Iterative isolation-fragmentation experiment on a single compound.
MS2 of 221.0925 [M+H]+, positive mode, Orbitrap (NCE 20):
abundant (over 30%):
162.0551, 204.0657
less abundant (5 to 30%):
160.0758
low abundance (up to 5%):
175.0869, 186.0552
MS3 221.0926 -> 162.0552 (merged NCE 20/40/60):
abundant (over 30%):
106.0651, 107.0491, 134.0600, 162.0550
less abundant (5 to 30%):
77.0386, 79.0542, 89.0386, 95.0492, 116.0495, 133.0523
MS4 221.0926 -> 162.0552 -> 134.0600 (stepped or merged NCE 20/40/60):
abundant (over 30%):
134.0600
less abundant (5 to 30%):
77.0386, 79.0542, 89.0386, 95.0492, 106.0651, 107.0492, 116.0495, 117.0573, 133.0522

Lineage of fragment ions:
C11H13N2O3+ -(C2H5NO)-> C9H8NO2+ -(CO)-> C8H8NO+
What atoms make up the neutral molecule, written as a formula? C11H12N2O3. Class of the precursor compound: Indoles and derivatives / Tryptamines and derivatives. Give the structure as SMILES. NC(Cc1c[nH]c2ccc(O)cc12)C(=O)O. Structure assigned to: 5-hydroxy-L-tryptophan.
